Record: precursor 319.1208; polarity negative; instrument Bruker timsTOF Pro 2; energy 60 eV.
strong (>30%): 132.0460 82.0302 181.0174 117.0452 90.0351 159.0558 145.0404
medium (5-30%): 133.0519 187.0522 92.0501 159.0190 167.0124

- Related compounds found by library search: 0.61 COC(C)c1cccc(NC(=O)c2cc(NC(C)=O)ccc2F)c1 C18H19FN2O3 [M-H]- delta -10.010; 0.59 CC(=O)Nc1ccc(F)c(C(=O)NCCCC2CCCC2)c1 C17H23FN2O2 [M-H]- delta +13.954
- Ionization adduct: [M-H]-
- Candidate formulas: C13H19F3N4S (-0.5 ppm), C17H21ClN2O2 (-3.4 ppm), C12H23F3O4S (+3.6 ppm); 52 CHNOPSFCl formulas within 10 ppm
- Molecular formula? C17H21ClN2O2
- Compound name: 2-chloro-N-[2-(cyclohex-1-en-1-yl)ethyl]-5-acetamidobenzamide
- Can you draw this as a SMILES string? CC(=O)Nc1ccc(Cl)c(C(=O)NCCC2=CCCCC2)c1
